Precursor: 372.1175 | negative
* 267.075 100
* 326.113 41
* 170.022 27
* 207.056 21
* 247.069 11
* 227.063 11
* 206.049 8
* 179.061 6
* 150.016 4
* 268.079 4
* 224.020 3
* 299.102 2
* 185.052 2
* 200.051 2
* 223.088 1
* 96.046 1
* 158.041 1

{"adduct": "[M+HCOO]-", "formula": "C15H16F3N3O2", "fragments": "326.113 C15H15F3N3O2-; 267.075 C13H10F3N2O-; 247.069 C13H9F2N2O-; 227.063 C13H8FN2O-; 170.022 C8H3F3N-", "groups": "amide, alcohol, aniline nitrogen, nitrile, benzene ring, piperidine, trifluoromethyl", "smiles": "c1(C(F)(F)F)ccc(N2CCCC(O)(CC(N)=O)C2)cc1C#N", "instrument": "Bruker timsTOF Pro 2", "collision_energy": "20/40/60 eV combined", "ccs": "177.8"}
